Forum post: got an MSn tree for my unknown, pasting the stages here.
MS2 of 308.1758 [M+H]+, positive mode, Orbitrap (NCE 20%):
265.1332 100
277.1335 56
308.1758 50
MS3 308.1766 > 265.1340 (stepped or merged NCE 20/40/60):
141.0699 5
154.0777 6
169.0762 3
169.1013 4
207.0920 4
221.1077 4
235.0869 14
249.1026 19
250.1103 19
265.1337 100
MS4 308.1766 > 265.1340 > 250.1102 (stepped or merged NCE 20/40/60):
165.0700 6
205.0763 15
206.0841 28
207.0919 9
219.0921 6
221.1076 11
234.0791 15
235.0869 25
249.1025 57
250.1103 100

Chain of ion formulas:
C19H22N3O+ -(C2H5N)-> C17H17N2O+ -(CH3)-> C16H14N2O+
FORMULA: C19H21N3O
SMILES: C1CC(=C2c3ccccc3CCn3c(C=O)cnc32)CCN1C
NAME: Alcaftadine
